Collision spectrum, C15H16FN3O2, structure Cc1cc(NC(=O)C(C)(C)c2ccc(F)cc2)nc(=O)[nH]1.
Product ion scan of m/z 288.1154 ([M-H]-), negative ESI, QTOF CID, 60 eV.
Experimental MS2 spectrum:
ABUNDANT [over 30%]: 65.015 [C3HN2-]. LESS ABUNDANT [5 to 30%]: 80.038 [C4H4N2-] 81.044 [C4H5N2-] 81.046 108.034 124.052 [C5H6N3O-].
Collision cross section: 171.6
